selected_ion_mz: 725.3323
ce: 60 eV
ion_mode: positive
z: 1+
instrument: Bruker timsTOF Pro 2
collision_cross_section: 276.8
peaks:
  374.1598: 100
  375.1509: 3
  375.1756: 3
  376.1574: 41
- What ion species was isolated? [2M+Na]+
- Formula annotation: C18H26ClN3O2
- Elemental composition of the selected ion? C36H52Cl2N6NaO4+
- Exercise: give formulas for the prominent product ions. 374.1598 C18H26ClN3NaO2+
